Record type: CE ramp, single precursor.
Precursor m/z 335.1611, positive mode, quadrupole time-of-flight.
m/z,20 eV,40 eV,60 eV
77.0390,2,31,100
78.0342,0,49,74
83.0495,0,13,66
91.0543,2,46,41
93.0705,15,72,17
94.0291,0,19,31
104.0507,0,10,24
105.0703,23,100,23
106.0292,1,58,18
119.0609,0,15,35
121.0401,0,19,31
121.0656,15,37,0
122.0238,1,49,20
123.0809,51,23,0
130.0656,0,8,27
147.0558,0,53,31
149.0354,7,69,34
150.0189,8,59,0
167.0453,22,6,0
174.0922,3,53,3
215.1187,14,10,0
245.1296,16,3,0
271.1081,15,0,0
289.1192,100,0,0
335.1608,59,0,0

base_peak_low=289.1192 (C15H17N2O4+); base_peak_high=77.0390 (C6H5+)
ADDUCT: [M+H]+
FORMULA: C17H22N2O5
SMILES: O(CC)C1CC(NC(=O)c2ccnc(C(=O)O)c2)C12CCOCC2
